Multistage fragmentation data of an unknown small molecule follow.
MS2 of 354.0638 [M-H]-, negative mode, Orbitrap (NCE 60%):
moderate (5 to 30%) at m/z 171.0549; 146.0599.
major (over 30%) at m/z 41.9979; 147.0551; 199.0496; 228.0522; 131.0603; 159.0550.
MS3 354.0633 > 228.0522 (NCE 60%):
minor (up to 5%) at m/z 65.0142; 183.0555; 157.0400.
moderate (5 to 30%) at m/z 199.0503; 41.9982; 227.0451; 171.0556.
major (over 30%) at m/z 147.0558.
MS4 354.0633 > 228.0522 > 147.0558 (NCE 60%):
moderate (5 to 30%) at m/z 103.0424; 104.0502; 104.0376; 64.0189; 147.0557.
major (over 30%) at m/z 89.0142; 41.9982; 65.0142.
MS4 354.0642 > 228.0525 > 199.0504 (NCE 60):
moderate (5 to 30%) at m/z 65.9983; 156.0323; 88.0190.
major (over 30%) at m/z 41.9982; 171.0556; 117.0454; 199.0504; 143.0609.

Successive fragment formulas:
C18H13ClN3O3- -(C6H5ClN)-> C12H8N2O3- -(CHO)-> C11H7N2O2-
1. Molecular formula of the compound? C18H14ClN3O3
2. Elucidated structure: Cc1cc(C)c2c3c(oc2n1)C(=O)N(c1cccc(Cl)c1)CC(=O)N3
